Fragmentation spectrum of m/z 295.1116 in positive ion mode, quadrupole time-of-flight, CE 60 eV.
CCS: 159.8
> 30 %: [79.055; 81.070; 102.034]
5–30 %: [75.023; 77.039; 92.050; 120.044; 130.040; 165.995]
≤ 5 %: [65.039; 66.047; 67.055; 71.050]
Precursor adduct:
[M+H]+
Monoisotopic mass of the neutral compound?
294.1038
Which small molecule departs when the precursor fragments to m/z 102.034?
C7H15NO3S
Determine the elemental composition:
C14H18N2O3S
Ring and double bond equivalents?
7
Elucidated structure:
COC1CCCCC1NS(=O)(=O)c1ccccc1C#N
